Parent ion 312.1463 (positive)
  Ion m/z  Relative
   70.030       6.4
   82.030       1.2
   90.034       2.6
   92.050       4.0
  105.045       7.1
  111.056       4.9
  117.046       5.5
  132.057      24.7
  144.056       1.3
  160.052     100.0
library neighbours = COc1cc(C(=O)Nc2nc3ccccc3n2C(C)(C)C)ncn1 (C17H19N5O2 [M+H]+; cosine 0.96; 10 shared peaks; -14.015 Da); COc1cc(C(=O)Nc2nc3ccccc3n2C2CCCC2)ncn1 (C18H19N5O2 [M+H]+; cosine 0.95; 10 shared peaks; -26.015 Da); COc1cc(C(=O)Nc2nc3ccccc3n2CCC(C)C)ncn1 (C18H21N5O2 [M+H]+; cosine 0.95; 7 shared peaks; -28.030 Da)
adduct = [M+H]+
neutral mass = 311.1382
candidate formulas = C16H17N5O2 (+2.6 ppm), C11H18ClN9 (+5.3 ppm), C13H21N5O2S (-8.3 ppm); 28 CHNOPSFCl formulas within 10 ppm
formula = C16H17N5O2
fragments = 160.052 C8H6N3O+; 132.057 C7H6N3+; 117.046 C7H5N2+; 111.056 C5H7N2O+
rdbe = 11
groups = amide; methoxy; benzene ring; imidazole; pyrimidine
smiles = COc1cc(C(=O)Nc2nc3ccccc3n2C(C)C)ncn1
name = 6-methoxy-N-[1-(propan-2-yl)-1H-1,3-benzodiazol-2-yl]pyrimidine-4-carboxamide
instrument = Bruker timsTOF Pro 2
collision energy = 60 eV
ccs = 172.3
